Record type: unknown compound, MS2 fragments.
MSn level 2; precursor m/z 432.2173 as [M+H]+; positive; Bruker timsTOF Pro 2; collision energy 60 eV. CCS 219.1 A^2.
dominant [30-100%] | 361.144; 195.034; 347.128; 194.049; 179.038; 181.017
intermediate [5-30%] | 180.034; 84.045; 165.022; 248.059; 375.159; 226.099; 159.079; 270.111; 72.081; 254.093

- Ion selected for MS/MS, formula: C22H31ClN5O2+
- Annotate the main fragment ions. 361.144 C18H22ClN4O2+; 347.128 C17H20ClN4O2+; 194.049 C9H9ClN3+; 181.017 C8H6ClN2O+; 180.034 C8H7ClN3+; 179.038 C9H8ClN2+; 165.022 C8H6ClN2+; 84.045 C4H6NO+
- Determine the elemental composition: C22H30ClN5O2
- RDB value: 10
- Structural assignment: CC(C)CN1CC(c2nc(-c3ccc(N4CCCN(C)CC4)c(Cl)c3)no2)CC1=O
